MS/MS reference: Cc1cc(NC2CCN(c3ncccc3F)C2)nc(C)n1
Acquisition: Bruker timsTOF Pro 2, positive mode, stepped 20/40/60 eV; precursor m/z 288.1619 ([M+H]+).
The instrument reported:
> 30 %: 288.1636. 5–30 %: 165.0832; 96.0250; 124.0878; 150.0597. ≤ 5 %: 176.1191; 148.0755; 137.0522; 125.0520; 123.0361; 163.0677; 149.0524.
